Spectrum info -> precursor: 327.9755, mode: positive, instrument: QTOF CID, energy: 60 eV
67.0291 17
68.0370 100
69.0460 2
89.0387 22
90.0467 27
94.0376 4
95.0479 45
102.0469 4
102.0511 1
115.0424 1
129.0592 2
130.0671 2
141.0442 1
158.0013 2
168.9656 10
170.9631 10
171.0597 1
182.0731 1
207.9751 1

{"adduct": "[M+H]+", "formula": "C11H10BrN3O2S", "fragments": "168.9656 C7H6Br+; 90.0467 C7H6+; 89.0387 C7H5+", "smiles": "Cc1cc(Br)ccc1S(=O)(=O)Nc1cnccn1"}
